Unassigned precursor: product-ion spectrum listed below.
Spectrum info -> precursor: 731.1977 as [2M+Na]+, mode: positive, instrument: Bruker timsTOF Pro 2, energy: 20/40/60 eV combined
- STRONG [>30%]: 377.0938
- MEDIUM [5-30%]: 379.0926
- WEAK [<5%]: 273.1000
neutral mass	354.1038
precursor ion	C38H36N4NaO6S2+
formula	C19H18N2O3S
rdbe	12
groups	ester, methoxy, thioether, benzene ring, pyrimidine
smiles	c1(=O)c2ccccc2nc(SCC(=O)OC)n1-c1cccc(C)c1C
